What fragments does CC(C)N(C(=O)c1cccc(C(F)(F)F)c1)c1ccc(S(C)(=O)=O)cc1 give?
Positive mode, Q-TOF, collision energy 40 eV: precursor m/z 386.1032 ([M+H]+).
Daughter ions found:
Mass	145.027	173.022	244.057	245.065	265.072	266.078	324.051	326.048
int	5	100	18	43	9	8	26	4
assignment	C7H4F3+	C8H4F3O+	-	-	-	C17H10F2N+	C15H12F2NO3S+	C15H11F3NO2S+
